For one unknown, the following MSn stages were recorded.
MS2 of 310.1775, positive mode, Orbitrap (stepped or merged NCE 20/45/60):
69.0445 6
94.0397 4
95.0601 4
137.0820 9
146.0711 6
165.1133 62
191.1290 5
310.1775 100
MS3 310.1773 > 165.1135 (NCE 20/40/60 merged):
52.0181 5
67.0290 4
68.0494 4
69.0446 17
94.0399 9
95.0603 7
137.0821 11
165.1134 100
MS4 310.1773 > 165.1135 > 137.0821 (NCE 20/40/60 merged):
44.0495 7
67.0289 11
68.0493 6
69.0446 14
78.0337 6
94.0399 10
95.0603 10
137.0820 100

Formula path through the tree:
C16H20N7+ -(C8H7N3)-> C8H13N4+ -(C2H4)-> C6H9N4+
So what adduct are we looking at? [M+H]+. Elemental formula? C16H19N7. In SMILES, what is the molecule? CCNc1ccnc(N2CCN(c3cccnc3C#N)CC2)n1. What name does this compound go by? 3-{4-[4-(ethylamino)pyrimidin-2-yl]piperazin-1-yl}pyridine-2-carbonitrile.
